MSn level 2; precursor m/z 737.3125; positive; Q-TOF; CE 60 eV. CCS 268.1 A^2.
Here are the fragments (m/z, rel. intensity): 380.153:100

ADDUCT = [2M+Na]+
NEUTRAL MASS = 357.1623
FORMULA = C18H23N5OS
FRAGMENTS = 380.153 C18H23N5NaOS+
